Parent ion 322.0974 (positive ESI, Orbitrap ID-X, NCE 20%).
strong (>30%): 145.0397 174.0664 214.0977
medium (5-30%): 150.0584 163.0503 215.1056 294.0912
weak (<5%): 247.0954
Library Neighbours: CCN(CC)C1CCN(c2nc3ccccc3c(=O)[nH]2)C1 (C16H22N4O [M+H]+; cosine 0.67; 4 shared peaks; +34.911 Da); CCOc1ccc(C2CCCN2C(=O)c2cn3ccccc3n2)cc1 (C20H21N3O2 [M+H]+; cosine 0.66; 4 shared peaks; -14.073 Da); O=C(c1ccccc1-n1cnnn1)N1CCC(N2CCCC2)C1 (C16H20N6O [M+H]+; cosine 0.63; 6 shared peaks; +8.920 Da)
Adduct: [M+H]+
Candidate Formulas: C9H18ClF2N3O5 (-0.6 ppm), C14H21Cl2NO3 (+0.9 ppm), C11H9F2N9O (+1.0 ppm), C13H15N5O3S (+1.8 ppm), C11H17FN3O5P (+3.5 ppm); 35 CHNOPSFCl formulas within 5 ppm
Formula: C13H15N5O3S
Precursor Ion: C13H16N5O3S+
Fragments: 150.0584 C5H12NO2S+
Smiles: CS(=O)(=O)C1CCN(C(=O)c2ccccc2-n2cnnn2)C1
Name: 1-[2-(3-methanesulfonylpyrrolidine-1-carbonyl)phenyl]-1H-1,2,3,4-tetrazole
